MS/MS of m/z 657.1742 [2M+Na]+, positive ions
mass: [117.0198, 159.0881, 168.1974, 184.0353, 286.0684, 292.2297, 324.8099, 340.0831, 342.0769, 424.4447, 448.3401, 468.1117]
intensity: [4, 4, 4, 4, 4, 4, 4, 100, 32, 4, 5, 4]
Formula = C16H16ClN3O2
Smiles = c1c(CC)ccc2occ(C(=O)NCc3nn(C)cc3Cl)c12
Instrument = Bruker timsTOF Pro 2
Collision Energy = stepped 20/40/60 eV
Ccs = 294.0
